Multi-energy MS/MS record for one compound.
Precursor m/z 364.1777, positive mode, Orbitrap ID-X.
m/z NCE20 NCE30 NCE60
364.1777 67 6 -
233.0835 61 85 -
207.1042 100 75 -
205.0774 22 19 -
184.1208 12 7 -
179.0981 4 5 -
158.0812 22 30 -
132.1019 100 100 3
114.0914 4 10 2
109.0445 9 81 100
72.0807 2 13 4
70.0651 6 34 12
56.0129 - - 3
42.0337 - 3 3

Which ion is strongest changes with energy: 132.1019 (C6H14NO2+) at the low end, 109.0445 (C7H6F+) at the high end.
- Adduct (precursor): [M+H]+
- What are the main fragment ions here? 233.0835 C11H10FN4O+; 207.1042 C10H12FN4+; 158.0812 C7H12NO3+; 132.1019 C6H14NO2+; 114.0914 C6H12NO+; 109.0445 C7H6F+; 72.0807 C4H10N+; 70.0651 C4H8N+
- Formula: C17H22FN5O3
- Proposed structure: Cc1c(NC(=O)N2CC(C)OC(CO)C2)nnn1Cc1cccc(F)c1
